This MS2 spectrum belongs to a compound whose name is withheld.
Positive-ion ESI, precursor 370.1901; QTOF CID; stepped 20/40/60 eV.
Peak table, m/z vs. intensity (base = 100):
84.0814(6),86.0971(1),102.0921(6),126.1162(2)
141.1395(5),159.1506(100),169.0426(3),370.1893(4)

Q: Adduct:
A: [M+H]+
Q: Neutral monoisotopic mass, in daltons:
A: 369.1819
Q: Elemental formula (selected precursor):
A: C18H29ClN3O3+
Q: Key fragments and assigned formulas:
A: 159.1506 C8H19N2O+, 141.1395 C8H17N2+, 102.0921 C5H12NO+, 84.0814 C5H10N+
Q: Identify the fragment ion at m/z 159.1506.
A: C8H19N2O+
Q: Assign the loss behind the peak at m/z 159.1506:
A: C10H10ClNO2
Q: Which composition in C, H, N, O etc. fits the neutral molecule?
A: C18H28ClN3O3
Q: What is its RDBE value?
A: 6
Q: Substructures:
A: alcohol; methoxy; tertiary amine; urea; benzene ring; piperazine; aryl chloride
Q: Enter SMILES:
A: COc1ccc(CCNC(=O)N2CCN(CC(C)O)C(C)C2)c(Cl)c1
